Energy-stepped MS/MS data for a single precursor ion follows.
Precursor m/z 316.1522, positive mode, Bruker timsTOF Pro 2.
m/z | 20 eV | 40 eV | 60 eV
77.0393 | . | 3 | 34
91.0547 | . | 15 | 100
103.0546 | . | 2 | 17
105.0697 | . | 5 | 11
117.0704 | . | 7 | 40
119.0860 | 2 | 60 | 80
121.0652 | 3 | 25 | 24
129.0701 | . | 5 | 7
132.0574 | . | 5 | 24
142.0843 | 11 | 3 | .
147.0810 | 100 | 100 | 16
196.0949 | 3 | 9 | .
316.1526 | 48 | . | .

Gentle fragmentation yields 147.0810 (C10H11O+) as the main ion, while stronger fragmentation makes 91.0547 (C7H7+) the main ion.
1. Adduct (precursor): [M+H]+
2. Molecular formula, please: C16H20F3NO2
3. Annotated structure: Cc1ccc2c(c1)CCC(C(=O)NCC(C)(C)C(F)(F)F)O2
